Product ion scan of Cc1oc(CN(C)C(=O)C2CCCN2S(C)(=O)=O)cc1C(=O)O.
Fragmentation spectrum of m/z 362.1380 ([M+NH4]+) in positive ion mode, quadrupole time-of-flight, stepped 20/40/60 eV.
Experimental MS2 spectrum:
# +++ above 30% of base peak
139.0396 [C7H7O3+] 121.0290 [C7H5O2+]
# ++ 5-30%
345.1102 [C14H21N2O6S+] 327.1023 [C14H19N2O5S+] 209.0827 207.0825 149.0507 [C5H11NO2S+] 148.0420 [C5H10NO2S+]
CCS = 249.8
